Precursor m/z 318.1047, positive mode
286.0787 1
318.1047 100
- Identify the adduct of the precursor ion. [M+H]+
- Formulas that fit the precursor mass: C16H13F2N3O2 (-0.5 ppm), C8H17F2N5O4S (+1.6 ppm), C17H17FNO2P (-2.1 ppm), C11H25ClNO3PS (-2.2 ppm); 30 CHNOPSFCl formulas within 5 ppm
- Based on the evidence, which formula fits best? C16H13F2N3O2
- Groups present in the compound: ester, methoxy, aniline nitrogen, benzene ring, imidazole, aryl fluoride
- SMILES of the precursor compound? COC(=O)c1cc2c(ncn2C)c(F)c1Nc1ccccc1F
- What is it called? methyl 4-fluoro-5-((2-fluorophenyl)amino)-1-methyl-1H-benzo[d]imidazole-6-carboxylate
- MS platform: Orbitrap ID-X
- CE: NCE 20%
